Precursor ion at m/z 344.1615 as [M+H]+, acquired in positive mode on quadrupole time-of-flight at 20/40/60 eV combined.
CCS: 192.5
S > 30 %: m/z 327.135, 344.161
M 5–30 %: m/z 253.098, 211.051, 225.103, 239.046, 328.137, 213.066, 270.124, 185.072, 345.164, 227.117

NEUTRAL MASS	343.1532
PRECURSOR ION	C18H22N3O4+
FRAGMENTS	327.135 C18H19N2O4+, 270.124 C15H16N3O2+, 253.098 C15H13N2O2+, 239.046 C13H7N2O3+, 225.103 C14H13N2O+, 213.066 C12H9N2O2+, 211.051 C12H7N2O2+, 185.072 C11H9N2O+
NEUTRAL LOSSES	H3N (ammonia) to 327.135, C3H6O2 (C3H6O2 (methyl acetate or propionic acid)) to 270.124
FORMULA	C18H21N3O4
RDBE	10
GROUPS	amide, benzene ring, pyridine
SMILES	CCOC(CC)C(=O)Nc1ccc(Oc2cccc(C(N)=O)c2)nc1
